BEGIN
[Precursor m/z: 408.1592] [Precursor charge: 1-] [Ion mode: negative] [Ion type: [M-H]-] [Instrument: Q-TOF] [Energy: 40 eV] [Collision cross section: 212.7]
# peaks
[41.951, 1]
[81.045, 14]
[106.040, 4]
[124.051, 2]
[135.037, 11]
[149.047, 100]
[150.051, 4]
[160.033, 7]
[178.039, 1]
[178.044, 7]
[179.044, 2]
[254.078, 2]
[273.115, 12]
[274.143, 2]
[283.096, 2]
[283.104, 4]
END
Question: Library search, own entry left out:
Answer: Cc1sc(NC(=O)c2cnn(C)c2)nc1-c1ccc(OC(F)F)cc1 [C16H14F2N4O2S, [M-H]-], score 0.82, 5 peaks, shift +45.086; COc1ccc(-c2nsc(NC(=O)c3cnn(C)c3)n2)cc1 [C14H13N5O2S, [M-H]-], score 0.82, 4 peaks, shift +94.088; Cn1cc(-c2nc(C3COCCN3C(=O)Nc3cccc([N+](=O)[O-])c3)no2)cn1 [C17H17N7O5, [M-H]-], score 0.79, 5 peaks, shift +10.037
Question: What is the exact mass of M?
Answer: 409.1663
Question: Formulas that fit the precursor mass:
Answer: C20H20FN7O2 (+0.6 ppm), C19H24FN3O6 (+3.8 ppm), C13H29F2N3O7S (-7.2 ppm); 125 CHNOPSFCl formulas within 10 ppm
Question: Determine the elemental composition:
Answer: C20H20FN7O2
Question: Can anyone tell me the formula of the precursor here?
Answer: C20H19FN7O2-
Question: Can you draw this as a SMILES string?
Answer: c12nc[nH]c1cc(F)cc2C(=O)N1CCCCCC1c1noc(-c2cnn(C)c2)n1
Question: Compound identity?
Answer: 6-fluoro-4-{2-[5-(1-methyl-1H-pyrazol-4-yl)-1,2,4-oxadiazol-3-yl]azepane-1-carbonyl}-1H-1,3-benzodiazole
